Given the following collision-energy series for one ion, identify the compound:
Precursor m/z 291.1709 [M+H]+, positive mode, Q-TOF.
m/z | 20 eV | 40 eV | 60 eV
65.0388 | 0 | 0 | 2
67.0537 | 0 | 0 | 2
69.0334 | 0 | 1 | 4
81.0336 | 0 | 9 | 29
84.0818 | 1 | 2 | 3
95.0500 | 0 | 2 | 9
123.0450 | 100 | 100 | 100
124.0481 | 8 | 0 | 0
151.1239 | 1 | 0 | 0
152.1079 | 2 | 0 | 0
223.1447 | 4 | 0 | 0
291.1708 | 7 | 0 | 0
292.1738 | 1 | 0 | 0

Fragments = 123.0450 C7H7O2+, 81.0336 C5H5O+
Formula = C16H22N2O3
Smiles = Cc1cc(C(=O)NC2CCN(C(=O)C3CC3)CC2)c(C)o1
